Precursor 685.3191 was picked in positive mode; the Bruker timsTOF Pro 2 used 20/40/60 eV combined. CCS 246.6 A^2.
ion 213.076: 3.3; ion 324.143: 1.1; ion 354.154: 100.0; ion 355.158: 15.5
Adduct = [2M+Na]+
Formula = C16H21N5O3
Fragments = 354.154 C16H21N5NaO3+
Groups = amide; imidazole
Smiles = c1(-c2nnc(C3(C)CN(C(=O)C4(CC)COC4)C3)o2)cn(C)cn1
